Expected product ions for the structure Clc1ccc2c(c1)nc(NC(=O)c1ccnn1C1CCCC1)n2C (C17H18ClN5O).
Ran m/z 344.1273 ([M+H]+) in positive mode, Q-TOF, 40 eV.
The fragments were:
strong (>30%): 95.0245 182.0485
medium (5-30%): 163.0868 183.0420 208.0274 276.0647
Ion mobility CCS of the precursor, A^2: 186.6
